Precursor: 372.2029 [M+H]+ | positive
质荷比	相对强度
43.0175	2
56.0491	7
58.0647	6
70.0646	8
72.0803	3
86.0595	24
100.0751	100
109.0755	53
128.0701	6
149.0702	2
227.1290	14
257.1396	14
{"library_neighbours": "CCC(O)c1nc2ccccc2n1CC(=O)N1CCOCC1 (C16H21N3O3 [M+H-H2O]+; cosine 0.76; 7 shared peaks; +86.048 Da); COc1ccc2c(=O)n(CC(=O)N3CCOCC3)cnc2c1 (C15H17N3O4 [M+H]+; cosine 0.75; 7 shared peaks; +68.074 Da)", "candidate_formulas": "C17H27F2N5S (+0.3 ppm), C19H25N5O3 (-0.3 ppm), C19H33NO2S2 (+0.9 ppm), C19H28ClF2N3 (+4.4 ppm); 24 CHNOPSFCl formulas within 5 ppm", "formula": "C19H25N5O3", "diagnostic_ions": "100.0751 = methylene-morpholinium", "rdbe": "10", "groups": "amide, morpholine, pyrazole, pyrimidine", "smiles": "Cc1cc(C)n(-c2nc3c(c(=O)n2CC(=O)N2CCOCC2)CCCC3)n1", "instrument": "Orbitrap ID-X", "collision_energy": "NCE 60"}
